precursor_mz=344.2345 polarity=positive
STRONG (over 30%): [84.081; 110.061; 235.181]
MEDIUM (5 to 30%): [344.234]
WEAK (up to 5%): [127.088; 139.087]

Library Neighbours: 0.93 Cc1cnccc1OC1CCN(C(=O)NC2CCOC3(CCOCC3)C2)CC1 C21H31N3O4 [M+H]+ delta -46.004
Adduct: [M+H]+
Candidate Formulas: C10H30FN9OS (-1.7 ppm), C20H29N3O2 (+3.6 ppm), C17H33ClF3N (+5.4 ppm), C13H26FN9O (+8.1 ppm); 19 CHNOPSFCl formulas within 10 ppm
Formula: C20H29N3O2
Fragments: 235.181 C14H23N2O+, 139.087 C7H11N2O+, 110.061 C6H8NO+, 84.081 C5H10N+
Diagnostic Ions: 84.081 = tetrahydropyridinium (piperidine type)
Name: 4-[(3-methylpyridin-4-yl)oxy]-N-{spiro[2.5]octan-1-yl}piperidine-1-carboxamide
Smiles: Cc1cnccc1OC1CCN(C(=O)NC2CC23CCCCC3)CC1
Instrument: Bruker timsTOF Pro 2
Collision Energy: 20 eV
Ccs: 196.0
